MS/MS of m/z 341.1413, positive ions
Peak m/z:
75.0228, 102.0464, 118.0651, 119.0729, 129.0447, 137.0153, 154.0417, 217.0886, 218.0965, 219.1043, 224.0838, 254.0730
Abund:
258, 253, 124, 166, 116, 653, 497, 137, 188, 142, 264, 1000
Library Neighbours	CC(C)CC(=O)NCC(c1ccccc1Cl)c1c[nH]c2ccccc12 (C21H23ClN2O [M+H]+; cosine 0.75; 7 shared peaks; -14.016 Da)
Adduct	[M+H]+
Formula	C20H21ClN2O
Fragments	254.0730 C16H13ClN+, 154.0417 C8H9ClN+, 137.0153 C8H6Cl+
Rdbe	11
Smiles	[nH]1cc(C(CNC(=O)C(C)C)c2ccccc2Cl)c2ccccc12
Name	N-[2-(2-chlorophenyl)-2-(1H-indol-3-yl)ethyl]-2-methylpropanamide
Instrument	Orbitrap ID-X, MSn scans merged into one pseudo-MS2
Collision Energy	NCE 15/20/40/60 merged
